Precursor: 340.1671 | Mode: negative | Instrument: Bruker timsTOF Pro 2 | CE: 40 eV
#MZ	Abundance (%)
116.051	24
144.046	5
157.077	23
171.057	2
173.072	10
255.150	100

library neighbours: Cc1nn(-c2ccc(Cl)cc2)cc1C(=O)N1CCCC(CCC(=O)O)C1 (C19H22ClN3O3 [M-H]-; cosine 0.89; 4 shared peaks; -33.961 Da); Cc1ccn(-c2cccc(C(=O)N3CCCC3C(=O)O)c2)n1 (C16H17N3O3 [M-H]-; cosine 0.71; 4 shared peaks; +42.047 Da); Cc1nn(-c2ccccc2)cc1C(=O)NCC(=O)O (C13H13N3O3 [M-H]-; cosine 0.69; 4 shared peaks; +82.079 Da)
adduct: [M-H]-
formula: C19H23N3O3
fragments: 173.072 C10H9N2O-, 157.077 C10H9N2-
groups: carboxylic acid, amide, benzene ring, pyrazole
smiles: Cc1nn(-c2ccccc2)cc1C(=O)N(C)C1(C(=O)O)CCCCC1
name: 1-(N-methyl-3-methyl-1-phenyl-1H-pyrazole-4-amido)cyclohexane-1-carboxylic acid
